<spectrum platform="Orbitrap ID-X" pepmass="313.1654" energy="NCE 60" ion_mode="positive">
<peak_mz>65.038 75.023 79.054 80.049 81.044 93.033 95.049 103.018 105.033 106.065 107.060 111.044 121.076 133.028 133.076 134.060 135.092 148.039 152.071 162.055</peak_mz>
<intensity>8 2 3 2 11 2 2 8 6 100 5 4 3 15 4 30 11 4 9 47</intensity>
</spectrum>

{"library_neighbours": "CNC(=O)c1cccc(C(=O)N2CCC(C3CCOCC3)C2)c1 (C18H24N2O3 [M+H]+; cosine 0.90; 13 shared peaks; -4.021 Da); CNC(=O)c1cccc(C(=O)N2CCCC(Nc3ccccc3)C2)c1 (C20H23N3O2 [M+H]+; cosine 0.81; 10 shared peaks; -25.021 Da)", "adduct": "[M+H]+", "formula": "C17H20N4O2", "fragments": "162.055 C9H8NO2+; 134.060 C8H8NO+; 106.065 C7H8N+", "smiles": "CNC(=O)c1cccc(C(=O)N2CCCCC2c2ccn[nH]2)c1"}
